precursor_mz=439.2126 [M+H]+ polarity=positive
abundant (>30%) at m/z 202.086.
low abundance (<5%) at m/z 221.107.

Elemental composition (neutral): C27H26N4O2. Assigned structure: COCCn1cc(C(=O)NC(Cc2ccccc2)c2nc3ccccc3[nH]2)c2ccccc21. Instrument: Orbitrap ID-X. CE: 30% (normalized).
